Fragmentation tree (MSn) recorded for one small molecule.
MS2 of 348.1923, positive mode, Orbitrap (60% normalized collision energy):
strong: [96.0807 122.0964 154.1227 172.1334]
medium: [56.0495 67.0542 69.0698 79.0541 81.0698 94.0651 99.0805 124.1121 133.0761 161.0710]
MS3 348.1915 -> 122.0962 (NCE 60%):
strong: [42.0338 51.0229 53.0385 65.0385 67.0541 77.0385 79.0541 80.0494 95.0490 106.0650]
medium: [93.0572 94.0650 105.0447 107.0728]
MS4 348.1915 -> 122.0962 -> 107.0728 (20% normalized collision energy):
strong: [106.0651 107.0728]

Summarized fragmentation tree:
C18H26N3O4+ -(C10H14N2O4)-> C8H12N+ -(CH3)-> C7H9N+
Adduct: [M+H]+
Formula: C18H25N3O4
Smiles: COCC1(O)CCN(C(C)C(=O)N2CC(=O)Nc3ccccc32)CC1
